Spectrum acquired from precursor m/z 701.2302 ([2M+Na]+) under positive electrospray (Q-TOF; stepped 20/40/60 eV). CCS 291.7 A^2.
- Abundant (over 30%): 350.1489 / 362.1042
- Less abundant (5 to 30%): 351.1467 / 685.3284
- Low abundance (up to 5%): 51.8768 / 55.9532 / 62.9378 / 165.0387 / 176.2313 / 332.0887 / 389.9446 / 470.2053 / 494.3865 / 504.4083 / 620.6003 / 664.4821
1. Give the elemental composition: C16H16F3N3O2
